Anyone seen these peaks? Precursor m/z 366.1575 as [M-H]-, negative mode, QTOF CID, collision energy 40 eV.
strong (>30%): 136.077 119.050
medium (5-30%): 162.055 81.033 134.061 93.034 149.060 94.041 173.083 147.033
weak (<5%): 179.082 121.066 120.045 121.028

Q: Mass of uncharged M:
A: 367.1644
Q: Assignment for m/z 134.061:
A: C8H8NO-
Q: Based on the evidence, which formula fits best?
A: C19H21N5O3
Q: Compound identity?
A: 1-[1-hydroxy-2-(3-hydroxyphenyl)propan-2-yl]-3-{1-[(pyridin-2-yl)methyl]-1H-pyrazol-3-yl}urea
Q: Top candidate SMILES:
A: CC(CO)(NC(=O)Nc1ccn(Cc2ccccn2)n1)c1cccc(O)c1
